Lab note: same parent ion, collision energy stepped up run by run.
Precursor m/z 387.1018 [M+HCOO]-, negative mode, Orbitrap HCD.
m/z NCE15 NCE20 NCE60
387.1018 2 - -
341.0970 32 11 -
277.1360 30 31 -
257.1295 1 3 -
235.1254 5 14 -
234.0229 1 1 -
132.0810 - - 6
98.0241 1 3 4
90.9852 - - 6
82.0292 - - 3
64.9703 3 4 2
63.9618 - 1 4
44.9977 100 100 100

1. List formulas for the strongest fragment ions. 341.0970 C15H18FN2O4S-; 277.1360 C15H18FN2O2-; 235.1254 C13H16FN2O-
2. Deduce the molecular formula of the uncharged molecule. C15H19FN2O4S
3. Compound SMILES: CC(=O)NCC(=O)N1CCC(c2ccccc2F)S(=O)(=O)CC1
